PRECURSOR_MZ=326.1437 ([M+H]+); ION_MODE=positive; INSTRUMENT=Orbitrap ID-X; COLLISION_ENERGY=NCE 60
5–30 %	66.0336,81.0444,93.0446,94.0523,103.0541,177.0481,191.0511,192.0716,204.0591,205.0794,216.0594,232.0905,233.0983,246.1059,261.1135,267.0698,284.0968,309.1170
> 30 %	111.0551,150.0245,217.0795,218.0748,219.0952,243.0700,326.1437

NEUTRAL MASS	325.1361
PRECURSOR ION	C17H20N5S+
FRAGMENTS	284.0968 C14H14N5S+, 233.0983 C12H15N3S+, 232.0905 C12H14N3S+, 219.0952 C12H15N2S+, 218.0748 C11H12N3S+, 217.0795 C12H13N2S+, 191.0511 C9H9N3S+, 150.0245 C7H6N2S+
FORMULA	C17H19N5S
RDBE	11
GROUPS	aniline nitrogen; thiophene; pyrimidine
SMILES	Cc1nc(NCc2cnccn2)c2c3c(sc2n1)CC(C)CC3
